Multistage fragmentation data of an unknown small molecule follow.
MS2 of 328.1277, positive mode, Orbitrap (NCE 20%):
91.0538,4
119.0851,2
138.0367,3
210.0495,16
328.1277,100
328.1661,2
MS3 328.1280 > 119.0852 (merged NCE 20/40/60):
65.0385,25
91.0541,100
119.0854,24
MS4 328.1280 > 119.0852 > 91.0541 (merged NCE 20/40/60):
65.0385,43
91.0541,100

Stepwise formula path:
C18H19FN3S+ -(C9H8FN3S)-> C9H11+ -(C2H4)-> C7H7+
Adduct: [M+H]+
Formula: C18H18FN3S
Smiles: Cc1nnc(SCCCc2ccccc2)n1-c1ccc(F)cc1
